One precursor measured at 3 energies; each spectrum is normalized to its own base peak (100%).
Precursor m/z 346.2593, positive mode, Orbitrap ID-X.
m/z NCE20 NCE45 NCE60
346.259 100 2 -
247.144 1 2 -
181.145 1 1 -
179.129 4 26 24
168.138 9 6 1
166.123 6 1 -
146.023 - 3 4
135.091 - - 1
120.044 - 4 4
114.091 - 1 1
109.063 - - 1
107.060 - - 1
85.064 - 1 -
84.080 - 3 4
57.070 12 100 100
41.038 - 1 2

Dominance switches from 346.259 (C19H32N5O+) to 57.070 (C4H9+) across the collision energy range.
1. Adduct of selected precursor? [M+H]+
2. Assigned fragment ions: 179.129 C9H15N4+; 57.070 C4H9+
3. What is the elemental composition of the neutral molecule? C19H31N5O
4. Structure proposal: CN(C)c1cc(N(C2CC2)C2CCN(C(=O)C(C)(C)C)CC2)ncn1
